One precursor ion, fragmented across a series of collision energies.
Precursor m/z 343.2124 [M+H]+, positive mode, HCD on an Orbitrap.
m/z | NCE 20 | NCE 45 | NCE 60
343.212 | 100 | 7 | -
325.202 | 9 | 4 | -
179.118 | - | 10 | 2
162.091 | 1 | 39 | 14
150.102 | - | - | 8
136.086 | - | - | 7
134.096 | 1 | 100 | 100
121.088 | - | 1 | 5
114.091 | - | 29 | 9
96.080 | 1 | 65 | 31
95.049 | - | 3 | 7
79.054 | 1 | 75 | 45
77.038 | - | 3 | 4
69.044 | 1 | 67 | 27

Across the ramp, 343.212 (C19H27N4O2+) is the base peak at the low end and 134.096 (C9H12N+) at the high end.
{"fragments": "179.118 C10H15N2O+; 162.091 C10H12NO+; 134.096 C9H12N+; 114.091 C6H12NO+; 96.080 C6H10N+; 79.054 C6H7+; 69.044 C3H5N2+", "formula": "C19H26N4O2", "smiles": "c1(C)cc(CCC(=O)NC2CC(Cn3cccn3)CC2O)cc(C)n1", "name": "rac-3-(2,6-dimethylpyridin-4-yl)-N-[(1R,2R)-2-hydroxy-4-[(1H-pyrazol-1-yl)methyl]cyclopentyl]propanamide"}
